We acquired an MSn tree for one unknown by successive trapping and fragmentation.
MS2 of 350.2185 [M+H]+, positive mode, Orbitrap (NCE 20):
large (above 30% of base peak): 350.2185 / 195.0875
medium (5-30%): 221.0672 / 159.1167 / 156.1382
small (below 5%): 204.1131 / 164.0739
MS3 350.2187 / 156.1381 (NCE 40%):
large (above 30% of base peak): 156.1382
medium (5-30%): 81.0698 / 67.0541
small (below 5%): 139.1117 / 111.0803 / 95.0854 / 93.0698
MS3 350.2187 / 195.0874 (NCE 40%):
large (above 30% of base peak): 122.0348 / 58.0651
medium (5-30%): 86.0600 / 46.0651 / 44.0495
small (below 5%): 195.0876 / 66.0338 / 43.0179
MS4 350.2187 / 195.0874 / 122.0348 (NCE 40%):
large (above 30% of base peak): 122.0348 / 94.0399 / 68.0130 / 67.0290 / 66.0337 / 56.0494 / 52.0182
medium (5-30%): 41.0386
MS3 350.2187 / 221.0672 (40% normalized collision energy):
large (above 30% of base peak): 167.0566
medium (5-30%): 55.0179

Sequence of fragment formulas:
C17H28N5O3+, minus C8H10N4O2 gives C9H18NO+
C17H28N5O3+, minus C9H17NO gives C8H11N4O2+, minus C3H7NO gives C5H4N3O+
Which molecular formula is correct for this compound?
C17H27N5O3
In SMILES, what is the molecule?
CN(C)C(=O)Cn1ccc(NC(=O)N2CCC3(CCOCC3)CC2)n1
